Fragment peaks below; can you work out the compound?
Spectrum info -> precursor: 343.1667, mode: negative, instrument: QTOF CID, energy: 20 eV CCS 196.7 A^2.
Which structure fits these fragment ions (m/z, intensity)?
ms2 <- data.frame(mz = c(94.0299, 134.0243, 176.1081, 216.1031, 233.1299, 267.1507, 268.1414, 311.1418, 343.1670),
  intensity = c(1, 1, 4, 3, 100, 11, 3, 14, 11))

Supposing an [M-H]- ion, M works out to 343.1667 + 1.0073 = 344.1740 Da.
Within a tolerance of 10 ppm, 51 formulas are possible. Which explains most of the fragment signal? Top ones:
C12H24N8O2S -0.9 ppm, 100%
C19H24N2O4 +1.1 ppm, 100%
C13H25N6O3P +4.1 ppm, 100%
C12H21FN8O3 +5.6 ppm, 100%
C17H21FN6O -6.1 ppm, 100%
Parsimony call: C19H24N2O4 (+1.1 ppm, RDBE 9) beats C12H24N8O2S, which covers the fragments equally but needs more heteroatom kinds.
Main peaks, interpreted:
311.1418 C18H19N2O3-, loss of methanol (CH4O)
267.1507 C17H19N2O-, loss of C2H4O3
233.1299 C13H17N2O2-, loss of C6H6O2
176.1081 C11H14NO-, loss of C8H9NO3
Which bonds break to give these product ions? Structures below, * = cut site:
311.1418 *C(=O)C(CC#C)NC(=O)CNC(=O)c1ccc(C(C)(C)C)cc1
233.1299 *NC(=O)CNC(=O)c1ccc(C(C)(C)C)cc1
176.1081 *NC(=O)c1ccc(C(C)(C)C)cc1
Final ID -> C#CCC(NC(=O)CNC(=O)c1ccc(C(C)(C)C)cc1)C(=O)OC | C19H24N2O4
Note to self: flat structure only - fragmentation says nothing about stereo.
